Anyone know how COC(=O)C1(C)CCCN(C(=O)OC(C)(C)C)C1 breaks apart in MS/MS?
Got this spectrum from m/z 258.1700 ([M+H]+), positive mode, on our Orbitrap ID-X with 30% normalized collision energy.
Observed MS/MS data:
major (above 30% of base peak):
156.1017 [C8H14NO2+]
moderate (5-30%):
202.1078 [C9H16NO4+]	142.0862 [C7H12NO2+]
minor (below 5%):
184.0967 [C9H14NO3+]
